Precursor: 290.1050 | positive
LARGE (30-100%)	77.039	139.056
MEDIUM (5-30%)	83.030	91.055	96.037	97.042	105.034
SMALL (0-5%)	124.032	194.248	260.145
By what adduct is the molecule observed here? [M+H]+. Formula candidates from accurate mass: C13H12FN5O2 (+0.8 ppm), C12H19NO5S (-2.3 ppm), C15H15NO5 (+9.3 ppm); 34 CHNOPSFCl formulas within 10 ppm. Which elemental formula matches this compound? C13H12FN5O2. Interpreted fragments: 139.056 C8H8FO+; 96.037 C6H5F+; 83.030 C5H4F+. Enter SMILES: COc1ccc(Cn2nnc3c(cnn3C)c2=O)cc1F. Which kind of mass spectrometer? Bruker timsTOF Pro 2. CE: 60 eV. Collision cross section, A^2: 220.2.
